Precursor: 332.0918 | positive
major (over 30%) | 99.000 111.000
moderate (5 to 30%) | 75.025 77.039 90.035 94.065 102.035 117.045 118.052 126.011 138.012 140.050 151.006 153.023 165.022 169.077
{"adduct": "[M+H]+", "formula": "C15H14ClN5O2", "precursor_ion": "C15H15ClN5O2+", "diagnostic_ions": "77.039 = phenyl", "smiles": "CC1(Cn2cc(-c3nc(-c4ccccc4Cl)no3)nn2)COC1", "instrument": "Bruker timsTOF Pro 2", "collision_energy": "60 eV", "ccs": "177.3"}
